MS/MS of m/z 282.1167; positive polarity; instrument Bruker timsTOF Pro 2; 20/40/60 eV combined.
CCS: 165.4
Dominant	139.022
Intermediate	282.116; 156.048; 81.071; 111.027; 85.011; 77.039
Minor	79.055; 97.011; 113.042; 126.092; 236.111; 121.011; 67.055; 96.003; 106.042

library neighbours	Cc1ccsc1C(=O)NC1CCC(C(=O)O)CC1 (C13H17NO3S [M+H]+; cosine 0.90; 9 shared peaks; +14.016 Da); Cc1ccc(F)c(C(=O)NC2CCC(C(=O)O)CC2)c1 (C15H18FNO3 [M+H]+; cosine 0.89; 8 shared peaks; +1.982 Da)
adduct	[M+H]+
candidate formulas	C14H19NO3S (+3.1 ppm), C10H18F2N3O2P (-3.7 ppm), C7H16FN7O2S (+8.5 ppm), C9H17F2N5OS (-9.8 ppm); 20 CHNOPSFCl formulas within 10 ppm
formula	C14H19NO3S
fragments	156.048 C7H10NOS+; 139.022 C7H7OS+; 111.027 C6H7S+; 85.011 C4H5S+; 81.071 C6H9+
smiles	CCc1ccsc1C(=O)NC1CCC(C(=O)O)CC1
